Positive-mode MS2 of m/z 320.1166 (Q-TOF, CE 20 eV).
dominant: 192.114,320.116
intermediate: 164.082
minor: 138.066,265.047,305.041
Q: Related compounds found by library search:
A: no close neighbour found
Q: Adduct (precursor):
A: [M+H]+
Q: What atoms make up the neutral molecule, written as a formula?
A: C16H18ClN3O2
Q: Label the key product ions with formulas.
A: 192.114 C10H14N3O+; 164.082 C8H10N3O+; 138.066 C6H8N3O+
Q: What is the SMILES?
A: n1(C)ccnc(N2CCCC(Oc3ccccc3Cl)C2)c1=O
Q: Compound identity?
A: 3-[3-(2-chlorophenoxy)piperidin-1-yl]-1-methyl-1,2-dihydropyrazin-2-one
